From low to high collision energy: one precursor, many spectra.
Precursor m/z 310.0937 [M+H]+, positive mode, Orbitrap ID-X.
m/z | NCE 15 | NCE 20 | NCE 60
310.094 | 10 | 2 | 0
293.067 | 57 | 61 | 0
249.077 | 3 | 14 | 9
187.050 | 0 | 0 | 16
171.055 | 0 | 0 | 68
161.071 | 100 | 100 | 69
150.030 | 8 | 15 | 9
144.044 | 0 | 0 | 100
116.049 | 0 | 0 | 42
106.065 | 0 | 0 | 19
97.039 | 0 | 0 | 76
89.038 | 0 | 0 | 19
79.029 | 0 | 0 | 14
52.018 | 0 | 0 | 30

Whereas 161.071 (C9H9N2O+) is the most intense fragment under gentle conditions, 144.044 (C9H6NO+) prevails under harsh ones.
1. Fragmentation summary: 293.067 C15H9N4O3+; 249.077 C14H9N4O+; 187.050 C10H7N2O2+; 171.055 C10H7N2O+; 161.071 C9H9N2O+; 150.030 C6H4N3O2+; 144.044 C9H6NO+; 116.049 C8H6N+
2. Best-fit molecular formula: C15H11N5O3
3. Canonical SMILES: NC(=O)c1nccnc1C(=O)Nc1cccc(-c2ncco2)c1
